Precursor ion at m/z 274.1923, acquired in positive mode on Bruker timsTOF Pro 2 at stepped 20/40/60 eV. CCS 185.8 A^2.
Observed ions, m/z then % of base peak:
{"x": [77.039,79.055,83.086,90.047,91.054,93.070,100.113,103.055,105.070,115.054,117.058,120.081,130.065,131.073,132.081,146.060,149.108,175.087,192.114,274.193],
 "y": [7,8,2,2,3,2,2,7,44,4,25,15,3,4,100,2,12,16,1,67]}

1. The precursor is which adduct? [M+H]+
2. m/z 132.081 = C9H10N+
3. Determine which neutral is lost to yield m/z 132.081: C7H14N2O
4. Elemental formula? C16H23N3O
5. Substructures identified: secondary amine; urea; benzene ring
6. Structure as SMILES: O=C(NCc1ccc2c(c1)CNC2)NC1CCCCC1
